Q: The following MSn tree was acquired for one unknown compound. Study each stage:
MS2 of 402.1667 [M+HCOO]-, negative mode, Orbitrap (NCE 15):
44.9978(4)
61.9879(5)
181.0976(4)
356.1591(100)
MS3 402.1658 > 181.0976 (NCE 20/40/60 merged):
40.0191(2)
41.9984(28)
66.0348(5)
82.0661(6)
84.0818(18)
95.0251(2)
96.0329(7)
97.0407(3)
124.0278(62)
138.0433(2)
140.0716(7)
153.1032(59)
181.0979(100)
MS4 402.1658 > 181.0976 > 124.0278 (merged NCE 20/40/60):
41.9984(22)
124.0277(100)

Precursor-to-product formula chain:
C20H24N3O6- -(C11H11NO4)-> C9H13N2O2- -(C4H9)-> C5H4N2O2-
Q: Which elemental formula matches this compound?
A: C19H23N3O4
Q: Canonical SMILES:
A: CC(=O)N1c2ccccc2C2(O)CC3C(=O)NC(CC(C)C)C(=O)N3C12
Q: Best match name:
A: Protubonine A
